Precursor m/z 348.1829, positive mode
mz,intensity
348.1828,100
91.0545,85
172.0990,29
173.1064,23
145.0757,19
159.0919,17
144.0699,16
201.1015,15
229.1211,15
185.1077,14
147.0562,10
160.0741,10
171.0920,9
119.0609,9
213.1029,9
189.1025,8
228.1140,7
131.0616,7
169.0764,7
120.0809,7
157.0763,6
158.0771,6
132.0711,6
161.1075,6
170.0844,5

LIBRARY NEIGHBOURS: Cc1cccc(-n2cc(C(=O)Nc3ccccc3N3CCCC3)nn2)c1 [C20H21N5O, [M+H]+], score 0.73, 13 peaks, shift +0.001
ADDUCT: [M+H]+
FORMULA: C20H21N5O
DIAGNOSTIC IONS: 91.0545 = benzyl/tropylium
SMILES: O=C(Nc1ccccc1N1CCCC1)c1cn(Cc2ccccc2)nn1
INSTRUMENT: Bruker timsTOF Pro 2
COLLISION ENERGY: 20/40/60 eV combined
CCS: 189.0
